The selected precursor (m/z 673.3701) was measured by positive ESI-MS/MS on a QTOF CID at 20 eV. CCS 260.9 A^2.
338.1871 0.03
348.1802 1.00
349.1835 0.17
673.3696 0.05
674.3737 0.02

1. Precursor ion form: [2M+Na]+
2. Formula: C18H23N5O
3. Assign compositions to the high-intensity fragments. 348.1802 C18H23N5NaO+
